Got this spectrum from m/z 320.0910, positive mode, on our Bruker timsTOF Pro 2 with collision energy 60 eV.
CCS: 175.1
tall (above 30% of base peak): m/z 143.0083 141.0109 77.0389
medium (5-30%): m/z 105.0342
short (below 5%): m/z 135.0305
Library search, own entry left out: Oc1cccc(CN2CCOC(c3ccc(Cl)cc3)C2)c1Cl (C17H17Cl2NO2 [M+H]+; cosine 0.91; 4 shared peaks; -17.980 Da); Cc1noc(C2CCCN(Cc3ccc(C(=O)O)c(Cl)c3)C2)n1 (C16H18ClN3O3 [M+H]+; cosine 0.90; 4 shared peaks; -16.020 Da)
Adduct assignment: [M+H]+
What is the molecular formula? C14H14ClN5O2
Any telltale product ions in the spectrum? 77.0389 = phenyl
Number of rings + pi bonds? 10
Write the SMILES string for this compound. CCOc1ccc(CNc2nc(=O)c3cn[nH]c3[nH]2)cc1Cl
